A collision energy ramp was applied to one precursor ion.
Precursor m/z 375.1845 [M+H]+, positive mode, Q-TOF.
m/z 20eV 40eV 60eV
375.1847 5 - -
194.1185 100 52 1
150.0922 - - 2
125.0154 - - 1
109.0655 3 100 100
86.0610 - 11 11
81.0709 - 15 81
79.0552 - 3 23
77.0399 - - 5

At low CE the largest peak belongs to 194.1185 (C11H16NO2+); by high CE, 109.0655 (C7H9O+) is largest.
Q: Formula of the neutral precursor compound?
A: C21H27ClN2O2
Q: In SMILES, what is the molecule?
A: C(c1ccccc1Cl)C1CN(C(=O)C2CCCCC2N2CCCC2=O)C1
